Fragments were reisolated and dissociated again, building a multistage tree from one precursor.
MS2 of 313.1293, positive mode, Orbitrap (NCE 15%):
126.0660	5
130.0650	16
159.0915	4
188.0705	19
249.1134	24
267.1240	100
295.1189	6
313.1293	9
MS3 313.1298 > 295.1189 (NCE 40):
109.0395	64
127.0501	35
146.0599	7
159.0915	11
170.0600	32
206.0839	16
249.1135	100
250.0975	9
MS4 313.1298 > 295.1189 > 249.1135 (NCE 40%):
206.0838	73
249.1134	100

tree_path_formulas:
C16H17N4O3+ -(H2O)-> C16H15N4O2+ -(CH2O2)-> C15H13N4+
1. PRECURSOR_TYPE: [M+H]+
2. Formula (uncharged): C16H16N4O3
3. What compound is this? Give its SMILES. C(Cc1c[nH]c2ccccc12)(NC(=O)c1cc(C)[nH]n1)C(=O)O
